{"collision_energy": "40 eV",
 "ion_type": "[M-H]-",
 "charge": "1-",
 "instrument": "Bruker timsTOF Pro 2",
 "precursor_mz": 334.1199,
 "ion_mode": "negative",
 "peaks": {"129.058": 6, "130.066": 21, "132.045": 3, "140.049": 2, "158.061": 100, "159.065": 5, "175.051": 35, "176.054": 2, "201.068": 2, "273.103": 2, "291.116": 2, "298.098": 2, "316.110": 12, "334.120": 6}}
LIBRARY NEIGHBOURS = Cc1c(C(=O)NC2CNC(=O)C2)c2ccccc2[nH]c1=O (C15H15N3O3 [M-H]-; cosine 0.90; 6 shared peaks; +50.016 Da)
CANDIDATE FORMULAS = C19H17N3O3 (+0.6 ppm), C17H19F2N3S (+1.2 ppm), C14H26ClN3S2 (+4.5 ppm), C9H24ClFN5O3P (-5.2 ppm), C17H14FN7 (-6.8 ppm); 61 CHNOPSFCl formulas within 10 ppm
FORMULA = C19H17N3O3
NEUTRAL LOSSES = H2O (water) to 316.110
GROUPS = amide, benzene ring, pyridine, furan
SMILES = c1cc(C(=O)Nc2cccc(C(N)=O)c2C)c(C)nc1-c1ccco1
